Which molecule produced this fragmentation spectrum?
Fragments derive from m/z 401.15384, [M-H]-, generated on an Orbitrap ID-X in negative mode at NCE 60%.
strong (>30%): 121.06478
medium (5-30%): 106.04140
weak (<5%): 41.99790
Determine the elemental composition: C21H26N2O4S. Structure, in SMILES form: CCc1ccc(OCCCNS(=O)(=O)c2ccc(C3CNC(=O)C3)cc2)cc1. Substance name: N-[3-(4-ethylphenoxy)propyl]-4-(5-oxopyrrolidin-3-yl)benzenesulfonamide.
